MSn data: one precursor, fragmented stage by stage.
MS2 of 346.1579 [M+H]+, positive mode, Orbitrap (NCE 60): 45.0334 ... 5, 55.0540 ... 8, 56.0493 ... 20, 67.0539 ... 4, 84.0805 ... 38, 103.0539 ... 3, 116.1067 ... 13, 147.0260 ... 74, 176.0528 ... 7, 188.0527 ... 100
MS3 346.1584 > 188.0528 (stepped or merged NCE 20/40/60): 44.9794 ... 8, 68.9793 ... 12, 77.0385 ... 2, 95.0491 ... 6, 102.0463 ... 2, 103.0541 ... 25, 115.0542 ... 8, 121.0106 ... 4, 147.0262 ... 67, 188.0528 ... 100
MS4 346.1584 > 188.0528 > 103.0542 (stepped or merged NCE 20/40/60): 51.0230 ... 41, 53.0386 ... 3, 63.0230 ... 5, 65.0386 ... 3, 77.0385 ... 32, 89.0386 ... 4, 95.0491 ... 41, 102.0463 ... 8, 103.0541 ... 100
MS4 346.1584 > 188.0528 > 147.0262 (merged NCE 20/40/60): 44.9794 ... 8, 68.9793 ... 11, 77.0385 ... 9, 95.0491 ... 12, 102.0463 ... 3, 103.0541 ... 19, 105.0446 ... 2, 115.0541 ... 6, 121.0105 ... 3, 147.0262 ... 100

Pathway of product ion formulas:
C18H24N3O2S+ -(C7H14N2O2)-> C11H10NS+ -(C2H3N)-> C9H7S+
Candidate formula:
C18H23N3O2S
Predicted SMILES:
C(=O)(NCc1ccc(-c2csc(C)n2)cc1)N1CCC(COC)C1
